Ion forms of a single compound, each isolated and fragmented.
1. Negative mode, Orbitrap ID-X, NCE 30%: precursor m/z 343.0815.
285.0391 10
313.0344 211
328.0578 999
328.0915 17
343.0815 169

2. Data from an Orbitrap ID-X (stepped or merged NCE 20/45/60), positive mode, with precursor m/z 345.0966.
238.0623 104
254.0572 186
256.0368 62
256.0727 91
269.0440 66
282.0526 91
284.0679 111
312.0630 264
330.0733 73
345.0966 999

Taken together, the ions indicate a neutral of 344.0888 from 343.0815 as [M-H]-, 344.0893 from 345.0966 as [M+H]+.
1. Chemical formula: C18H16O7
2. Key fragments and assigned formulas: from the [M+H]+ precursor, 312.0630 C17H12O6+, 284.0679 C16H12O5+, 256.0727 C15H12O4+, 254.0572 C15H10O4+, 238.0623 C15H10O3+
3. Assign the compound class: Anthracenes
4. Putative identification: Obtusin
5. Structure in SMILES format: COc1cc2c(c(O)c1OC)C(=O)c1c(cc(C)c(O)c1OC)C2=O
6. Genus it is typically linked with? Senna
